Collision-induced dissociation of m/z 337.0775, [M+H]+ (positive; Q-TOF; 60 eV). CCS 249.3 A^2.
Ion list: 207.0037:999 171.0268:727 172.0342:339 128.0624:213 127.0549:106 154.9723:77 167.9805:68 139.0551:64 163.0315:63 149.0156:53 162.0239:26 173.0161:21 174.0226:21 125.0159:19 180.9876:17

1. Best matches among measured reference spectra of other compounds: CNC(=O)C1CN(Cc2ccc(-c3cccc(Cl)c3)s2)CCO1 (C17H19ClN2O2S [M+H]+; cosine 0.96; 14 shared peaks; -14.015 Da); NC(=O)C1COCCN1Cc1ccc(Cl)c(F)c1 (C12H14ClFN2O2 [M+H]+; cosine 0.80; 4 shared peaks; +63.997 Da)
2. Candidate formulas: C16H17ClN2O2S (+0.9 ppm), C10H18F2O8S (+3.5 ppm), C13H12F4N2O4 (-9.2 ppm); 108 CHNOPSFCl formulas within 10 ppm
3. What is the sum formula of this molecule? C16H17ClN2O2S
4. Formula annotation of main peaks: 207.0037 C11H8ClS+; 172.0342 C11H8S+; 171.0268 C11H7S+
5. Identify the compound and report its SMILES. NC(=O)C1CN(Cc2ccc(-c3cccc(Cl)c3)s2)CCO1
